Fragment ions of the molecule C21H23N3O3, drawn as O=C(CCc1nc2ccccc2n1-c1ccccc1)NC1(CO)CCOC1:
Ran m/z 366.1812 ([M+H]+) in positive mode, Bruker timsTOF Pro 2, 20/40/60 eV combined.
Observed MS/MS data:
M/Z  Abund  ion
206.0845  0.22  C14H10N2+
207.0926  0.69  C14H11N2+
221.1083  0.13  C15H13N2+
248.1190  0.16  C16H14N3+
249.1037  1.00  C16H13N2O+
267.1142  0.03
348.1716  0.17  C21H22N3O2+
366.1824  0.91  C21H24N3O3+
CCS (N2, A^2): 193.1
